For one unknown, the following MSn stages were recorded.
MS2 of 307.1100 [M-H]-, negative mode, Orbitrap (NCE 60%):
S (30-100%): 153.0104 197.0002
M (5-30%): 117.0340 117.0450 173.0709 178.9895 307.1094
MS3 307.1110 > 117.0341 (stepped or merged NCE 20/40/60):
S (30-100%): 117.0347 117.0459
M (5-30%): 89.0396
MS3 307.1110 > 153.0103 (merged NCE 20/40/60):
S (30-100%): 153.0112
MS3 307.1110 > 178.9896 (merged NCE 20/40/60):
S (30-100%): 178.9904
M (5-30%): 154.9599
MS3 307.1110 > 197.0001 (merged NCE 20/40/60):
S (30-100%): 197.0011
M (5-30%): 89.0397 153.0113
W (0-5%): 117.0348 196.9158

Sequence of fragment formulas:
C17H20ClO3- -(C9H15ClO2)-> C8H5O-
C17H20ClO3- -(C9H14O2)-> C8H6ClO-
C17H20ClO3- -(C8H16O)-> C9H4ClO2-
C17H20ClO3- -(C8H14)-> C9H6ClO3-
Question: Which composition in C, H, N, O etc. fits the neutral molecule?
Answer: C17H21ClO3
Question: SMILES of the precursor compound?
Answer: O=C(C=Cc1ccc(Cl)c(O)c1)OCCC1CCCCC1
